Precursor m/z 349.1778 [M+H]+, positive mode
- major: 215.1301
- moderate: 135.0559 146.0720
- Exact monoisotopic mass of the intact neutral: 348.1699
- Which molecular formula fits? C19H20N6O
- Give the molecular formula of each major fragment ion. 215.1301 C12H15N4+; 146.0720 C8H8N3+; 135.0559 C7H7N2O+
- Predicted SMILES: Cc1cc(NC(=O)N2CCCC2c2nc(-c3ccccc3)n[nH]2)ccn1
- Instrument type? Bruker timsTOF Pro 2
- CE: 20 eV
- Collision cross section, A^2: 187.2
